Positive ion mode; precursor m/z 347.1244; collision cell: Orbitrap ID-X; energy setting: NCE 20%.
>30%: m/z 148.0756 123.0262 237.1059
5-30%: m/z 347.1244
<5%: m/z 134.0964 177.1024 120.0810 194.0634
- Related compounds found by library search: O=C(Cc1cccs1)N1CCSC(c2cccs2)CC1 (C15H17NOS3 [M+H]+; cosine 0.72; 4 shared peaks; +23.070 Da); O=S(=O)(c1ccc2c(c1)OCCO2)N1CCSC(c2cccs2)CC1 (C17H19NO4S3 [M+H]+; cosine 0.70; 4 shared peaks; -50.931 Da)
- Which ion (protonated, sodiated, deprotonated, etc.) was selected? [M+H]+
- Formulas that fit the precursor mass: C23H16F2O (+0.6 ppm), C18H22N2OS2 (-0.7 ppm), C16H24FO3PS (+1.0 ppm), C15H23FN2O2S2 (-4.0 ppm), C11H20F2N2O8 (-4.8 ppm); 43 CHNOPSFCl formulas within 5 ppm
- Which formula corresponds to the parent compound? C18H22N2OS2
- Identify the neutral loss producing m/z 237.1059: C6H6S
- What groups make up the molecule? amide, aniline nitrogen, thioether, benzene ring, thiophene
- Annotated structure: s1cccc1C1CCN(C(=O)c2cccc(N(C)C)c2)CCS1
